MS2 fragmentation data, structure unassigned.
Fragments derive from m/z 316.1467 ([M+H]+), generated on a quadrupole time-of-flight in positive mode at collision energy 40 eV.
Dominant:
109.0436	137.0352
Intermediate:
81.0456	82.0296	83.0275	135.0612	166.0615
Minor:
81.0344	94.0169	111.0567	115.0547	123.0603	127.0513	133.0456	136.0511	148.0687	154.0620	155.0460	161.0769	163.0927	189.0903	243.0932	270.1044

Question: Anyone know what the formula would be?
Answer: C17H18FN3O2
Question: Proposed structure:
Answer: COc1ccc(C(=O)N2CCCC2Cc2ccc(F)cc2)nn1
Question: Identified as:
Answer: 3-{2-[(4-fluorophenyl)methyl]pyrrolidine-1-carbonyl}-6-methoxypyridazine
